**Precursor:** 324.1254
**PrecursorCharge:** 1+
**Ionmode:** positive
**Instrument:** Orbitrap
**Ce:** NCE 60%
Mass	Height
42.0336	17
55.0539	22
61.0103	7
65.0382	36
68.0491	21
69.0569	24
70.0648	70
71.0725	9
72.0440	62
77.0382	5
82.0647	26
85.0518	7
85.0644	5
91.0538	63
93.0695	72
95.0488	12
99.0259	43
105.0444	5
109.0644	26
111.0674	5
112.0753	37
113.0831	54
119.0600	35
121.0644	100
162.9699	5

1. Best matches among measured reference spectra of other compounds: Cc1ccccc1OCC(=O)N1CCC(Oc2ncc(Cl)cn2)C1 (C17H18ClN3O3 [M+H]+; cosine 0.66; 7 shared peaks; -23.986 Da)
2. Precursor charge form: [M+H]+
3. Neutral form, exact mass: 323.1191
4. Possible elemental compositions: C9H16ClF2N9 (-1.2 ppm), C11H19ClF5N3 (-2.0 ppm), C19H18ClN3 (-2.5 ppm), C8H20ClF2N5O4 (+2.9 ppm), C16H21NO4S (-3.1 ppm); 23 CHNOPSFCl formulas within 5 ppm
5. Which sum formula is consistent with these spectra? C16H21NO4S
6. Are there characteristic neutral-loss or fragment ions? 70.0648 = pyrrolinium (proline/pyrrolidine immonium)
7. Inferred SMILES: COC(=O)CSC1CCN(C(=O)COc2ccc(C)cc2)C1
